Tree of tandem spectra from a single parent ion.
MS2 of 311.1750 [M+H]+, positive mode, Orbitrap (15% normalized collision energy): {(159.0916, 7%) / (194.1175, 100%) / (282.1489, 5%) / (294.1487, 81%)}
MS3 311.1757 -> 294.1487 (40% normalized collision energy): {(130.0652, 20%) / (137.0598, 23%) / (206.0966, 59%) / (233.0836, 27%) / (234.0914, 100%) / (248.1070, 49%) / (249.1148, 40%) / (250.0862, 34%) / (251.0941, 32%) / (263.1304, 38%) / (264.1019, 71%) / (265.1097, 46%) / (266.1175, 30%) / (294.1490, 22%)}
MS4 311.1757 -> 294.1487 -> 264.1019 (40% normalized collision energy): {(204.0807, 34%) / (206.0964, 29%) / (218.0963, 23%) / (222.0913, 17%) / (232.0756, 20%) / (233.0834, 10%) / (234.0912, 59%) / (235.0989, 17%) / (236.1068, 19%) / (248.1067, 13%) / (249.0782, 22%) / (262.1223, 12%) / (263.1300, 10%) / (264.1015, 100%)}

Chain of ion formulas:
C19H23N2O2+ -(H3N)-> C19H20NO2+ -(C2H6)-> C17H14NO2+
Q: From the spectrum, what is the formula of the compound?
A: C19H22N2O2
Q: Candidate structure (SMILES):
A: c1(C(CN)c2c[nH]c3ccccc23)ccc(OCC)c(OC)c1
